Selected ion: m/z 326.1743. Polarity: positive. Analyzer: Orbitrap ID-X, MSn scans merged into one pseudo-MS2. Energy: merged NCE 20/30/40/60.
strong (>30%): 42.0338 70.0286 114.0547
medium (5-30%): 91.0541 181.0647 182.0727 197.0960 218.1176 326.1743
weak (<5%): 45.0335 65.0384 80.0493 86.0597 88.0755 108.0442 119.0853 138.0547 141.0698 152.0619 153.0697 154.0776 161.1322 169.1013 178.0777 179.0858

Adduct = [M+H]+
Candidate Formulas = C15H24ClN5O (+0.3 ppm), C15H23F4NO2 (+1.6 ppm), C20H23NO3 (-2.4 ppm), C13H20FN7O2 (+2.4 ppm), C13H28FN3OS2 (+3.8 ppm); 16 CHNOPSFCl formulas within 5 ppm
Formula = C20H23NO3
Precursor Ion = C20H24NO3+
Fragments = 197.0960 C14H13O+; 182.0727 C13H10O+; 114.0547 C5H8NO2+; 70.0286 C3H4NO+; 42.0338 C2H4N+
Diagnostic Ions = 91.0541 = benzyl/tropylium
Groups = amide, phenol, benzene ring, morpholine
Name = 5-methyl-2-[3-(4-morpholinyl)-3-oxo-1-phenylpropyl]phenol
Smiles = Cc1ccc(C(CC(=O)N2CCOCC2)c2ccccc2)c(O)c1
